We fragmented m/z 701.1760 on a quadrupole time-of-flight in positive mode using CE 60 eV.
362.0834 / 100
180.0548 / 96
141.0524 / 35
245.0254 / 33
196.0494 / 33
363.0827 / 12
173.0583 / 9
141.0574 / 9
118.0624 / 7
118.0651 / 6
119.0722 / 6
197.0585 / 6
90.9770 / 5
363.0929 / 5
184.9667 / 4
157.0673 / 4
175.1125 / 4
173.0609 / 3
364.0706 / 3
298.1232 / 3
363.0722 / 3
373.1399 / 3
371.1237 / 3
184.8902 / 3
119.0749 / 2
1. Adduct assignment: [2M+Na]+
2. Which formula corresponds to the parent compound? C19H17NO3S
3. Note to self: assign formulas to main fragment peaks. 180.0548 C11H9NaO+; 118.0651 C8H8N+
4. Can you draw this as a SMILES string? C1Cc2ccccc2N1S(=O)(=O)c1ccc(OC)c2ccccc12
